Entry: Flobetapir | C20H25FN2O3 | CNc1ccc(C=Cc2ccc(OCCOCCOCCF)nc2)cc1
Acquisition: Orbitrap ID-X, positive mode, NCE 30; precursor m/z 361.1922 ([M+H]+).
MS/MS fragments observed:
# Large [> 30 %]
227.1173 [C14H15N2O+],253.1329 [C16H17N2O+],45.0333 [C2H5O+]
# Medium [5–30 %]
91.0550 [C4H8FO+],212.0940 [C13H12N2O+],135.0811 [C6H12FO2+]
# Small [≤ 5 %]
226.1094 [C14H14N2O+],361.1906 [C20H26FN2O3+],346.1678 [C19H23FN2O3+]
